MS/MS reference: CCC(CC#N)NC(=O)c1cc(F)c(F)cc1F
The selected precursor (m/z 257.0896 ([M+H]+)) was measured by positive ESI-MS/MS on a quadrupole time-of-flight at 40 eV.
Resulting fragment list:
Product m/z = 82.066; 131.011; 159.006
Abundance = 10; 18; 100
label = C5H8N+; C6H2F3+; C7H2F3O+
CCS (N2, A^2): 150.8
